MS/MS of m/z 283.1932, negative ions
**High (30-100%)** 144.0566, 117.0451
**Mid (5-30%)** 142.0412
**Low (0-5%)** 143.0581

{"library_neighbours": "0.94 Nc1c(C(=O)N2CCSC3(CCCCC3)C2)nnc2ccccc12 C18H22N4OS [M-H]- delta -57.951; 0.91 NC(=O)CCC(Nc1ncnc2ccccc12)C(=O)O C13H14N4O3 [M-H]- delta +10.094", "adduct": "[M-H]-", "candidate_formulas": "C17H24N4 (+1.3 ppm), C14H25FN4O (-2.7 ppm), C16H29ClN2 (-5.1 ppm), C16H28O4 (+6.0 ppm), C11H26F2N4O2 (-6.7 ppm); 6 CHNOPSFCl formulas within 10 ppm", "formula": "C17H24N4", "smiles": "CC1(C)CC(Nc2ncnc3ccccc23)CC(C)(C)N1", "instrument": "Bruker timsTOF Pro 2", "collision_energy": "60 eV", "ccs": "175.7"}
